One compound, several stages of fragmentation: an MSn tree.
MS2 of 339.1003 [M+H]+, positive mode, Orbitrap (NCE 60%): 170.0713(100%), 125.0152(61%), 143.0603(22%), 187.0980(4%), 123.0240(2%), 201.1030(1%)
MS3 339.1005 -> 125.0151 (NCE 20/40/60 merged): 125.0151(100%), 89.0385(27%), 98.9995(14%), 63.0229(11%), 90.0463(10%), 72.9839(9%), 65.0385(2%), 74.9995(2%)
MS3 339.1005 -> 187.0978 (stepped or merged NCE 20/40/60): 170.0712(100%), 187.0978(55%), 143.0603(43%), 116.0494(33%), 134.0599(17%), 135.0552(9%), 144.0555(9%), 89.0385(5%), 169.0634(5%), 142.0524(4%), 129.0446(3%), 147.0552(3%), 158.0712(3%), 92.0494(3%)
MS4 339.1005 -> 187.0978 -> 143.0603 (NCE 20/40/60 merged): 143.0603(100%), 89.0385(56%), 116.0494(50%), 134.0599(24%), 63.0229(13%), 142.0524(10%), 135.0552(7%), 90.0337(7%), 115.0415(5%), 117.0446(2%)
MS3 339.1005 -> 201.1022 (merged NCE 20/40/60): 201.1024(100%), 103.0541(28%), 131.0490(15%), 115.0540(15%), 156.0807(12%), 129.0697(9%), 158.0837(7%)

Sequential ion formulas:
C18H16ClN4O+ -(C11H10N4O)-> C7H6Cl+
C18H16ClN4O+ -(C8H5ClO)-> C10H11N4+ -(CH4N2)-> C9H7N2+
FORMULA: C18H15ClN4O
SMILES: O=C(Cc1ccc(Cl)cc1)NCc1nccnc1-c1cccnc1
